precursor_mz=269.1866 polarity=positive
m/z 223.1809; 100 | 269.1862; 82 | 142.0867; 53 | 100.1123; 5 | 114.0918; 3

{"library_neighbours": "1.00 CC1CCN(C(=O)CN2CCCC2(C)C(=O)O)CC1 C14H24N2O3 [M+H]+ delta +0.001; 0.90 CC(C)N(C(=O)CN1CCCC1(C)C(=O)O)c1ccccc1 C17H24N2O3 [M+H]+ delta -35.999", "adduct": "[M+H]+", "formula": "C14H24N2O3", "fragments": "223.1809 C13H23N2O+; 142.0867 C7H12NO2+; 100.1123 C6H14N+", "smiles": "OC(=O)C1(C)CCCN1CC(=O)N1CCCCCC1", "name": "1-[2-(azepan-1-yl)-2-oxoethyl]-2-methylpyrrolidine-2-carboxylic acid", "instrument": "Bruker timsTOF Pro 2", "collision_energy": "20 eV", "ccs": "163.8"}
